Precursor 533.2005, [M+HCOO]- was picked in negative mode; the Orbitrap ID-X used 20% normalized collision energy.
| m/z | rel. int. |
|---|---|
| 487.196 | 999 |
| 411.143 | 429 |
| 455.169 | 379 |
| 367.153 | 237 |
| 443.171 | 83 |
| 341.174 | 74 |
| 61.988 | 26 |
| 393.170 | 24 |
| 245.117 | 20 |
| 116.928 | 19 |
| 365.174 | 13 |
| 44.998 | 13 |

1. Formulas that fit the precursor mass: C27H31ClF2N2O2 (-3.9 ppm), C16H30F2N6O9 (-4.0 ppm), C26H32O9 (-4.8 ppm); 137 CHNOPSFCl formulas within 5 ppm
2. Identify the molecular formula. C26H32O9
3. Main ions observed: 487.196 C26H31O9-; 455.169 C25H27O8-; 411.143 C23H23O7-
4. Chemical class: Steroid lactones
5. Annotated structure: C=C1CC2C3(C)C(=C(O)C(=O)C2(C)C2(C(=O)OC)C(=O)C(C)OC(=O)C12C)C(C)(C)C(=O)CC3O
